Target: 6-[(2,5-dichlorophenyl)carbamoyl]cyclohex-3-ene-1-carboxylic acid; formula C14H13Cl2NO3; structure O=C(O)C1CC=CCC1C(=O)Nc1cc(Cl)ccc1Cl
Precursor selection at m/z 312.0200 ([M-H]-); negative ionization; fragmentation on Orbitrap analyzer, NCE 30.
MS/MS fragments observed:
**> 30 %** 159.9717; 151.0392
**5–30 %** 107.0496 [C7H7O-]
